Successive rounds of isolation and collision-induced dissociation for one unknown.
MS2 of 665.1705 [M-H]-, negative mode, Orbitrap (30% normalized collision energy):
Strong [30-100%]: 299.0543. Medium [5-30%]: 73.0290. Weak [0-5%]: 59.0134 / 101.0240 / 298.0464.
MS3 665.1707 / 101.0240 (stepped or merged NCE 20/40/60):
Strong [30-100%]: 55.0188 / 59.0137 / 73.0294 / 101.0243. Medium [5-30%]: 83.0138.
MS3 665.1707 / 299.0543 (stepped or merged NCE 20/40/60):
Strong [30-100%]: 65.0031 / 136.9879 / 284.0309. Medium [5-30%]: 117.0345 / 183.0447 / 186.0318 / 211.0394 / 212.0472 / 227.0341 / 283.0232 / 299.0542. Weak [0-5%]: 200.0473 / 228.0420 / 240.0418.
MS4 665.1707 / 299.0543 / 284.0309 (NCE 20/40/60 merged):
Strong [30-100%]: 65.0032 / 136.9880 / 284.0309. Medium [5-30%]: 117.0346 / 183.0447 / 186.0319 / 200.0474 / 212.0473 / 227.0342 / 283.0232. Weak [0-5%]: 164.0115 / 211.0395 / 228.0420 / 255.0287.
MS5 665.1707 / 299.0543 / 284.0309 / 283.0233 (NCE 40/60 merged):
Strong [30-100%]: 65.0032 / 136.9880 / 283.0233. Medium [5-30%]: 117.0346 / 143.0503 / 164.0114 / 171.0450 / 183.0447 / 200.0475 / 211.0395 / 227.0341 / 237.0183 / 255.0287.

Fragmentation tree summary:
C30H33O17-, minus C26H28O14 gives C4H5O3-
C30H33O17-, minus C14H22O11 gives C16H11O6-, minus CH3 gives C15H8O6-, minus H gives C15H7O6-
Chemical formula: C30H34O17
What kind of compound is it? Flavonoids / Flavonoid glycosides
To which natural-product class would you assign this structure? Shikimates and Phenylpropanoids / Flavonoids / Flavones
Structure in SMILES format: COc1ccc(-c2cc(=O)c3c(O)cc(OC4OC(CO)C(O)C(O)C4OC4OC(COC(C)=O)C(O)C(O)C4O)c(O)c3o2)cc1
Which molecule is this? 7-[2-O-(6-O-Acetyl-beta-D-allopyranosyl)-beta-D-glucopyranosyloxy]-5,8-dihydroxy-4'-methoxyflavone
Taxonomic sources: Stachys recta, Stachys palaestina and others
